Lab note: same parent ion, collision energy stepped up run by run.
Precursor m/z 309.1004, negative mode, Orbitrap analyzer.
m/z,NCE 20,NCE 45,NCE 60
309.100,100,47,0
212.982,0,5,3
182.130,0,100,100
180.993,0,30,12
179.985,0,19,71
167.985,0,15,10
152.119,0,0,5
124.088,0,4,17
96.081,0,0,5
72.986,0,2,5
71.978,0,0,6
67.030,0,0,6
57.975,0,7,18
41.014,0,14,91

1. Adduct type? [M-H]-
2. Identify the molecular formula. C11H17F3N4OS
3. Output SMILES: CC1(C)CN(CCNc2nc(C(F)(F)F)ns2)CCO1
